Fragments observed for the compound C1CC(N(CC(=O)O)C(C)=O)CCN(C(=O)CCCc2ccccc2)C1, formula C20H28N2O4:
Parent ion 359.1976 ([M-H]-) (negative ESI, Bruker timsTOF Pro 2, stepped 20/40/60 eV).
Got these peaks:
Large, 30-100%	359.198 [C20H27N2O4-]; 317.189 [C18H25N2O3-]
Medium, 5-30%	171.114 [C8H15N2O2-]; 169.135 [C9H17N2O-]; 273.198 [C17H25N2O-]; 315.209 [C19H27N2O2-]; 72.046 [C3H6NO-]; 91.056 [C7H7-]
Small, 0-5%	211.146 [C11H19N2O2-]; 140.109 [C8H14NO-]; 162.093 [C10H12NO-]
Collision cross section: 186.9
